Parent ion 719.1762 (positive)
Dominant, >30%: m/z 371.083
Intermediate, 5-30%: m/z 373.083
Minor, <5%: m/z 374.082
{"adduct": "[2M+Na]+", "formula": "C20H16N2O2S", "rdbe": "14", "instrument": "Bruker timsTOF Pro 2", "collision_energy": "40 eV", "ccs": "266.7"}
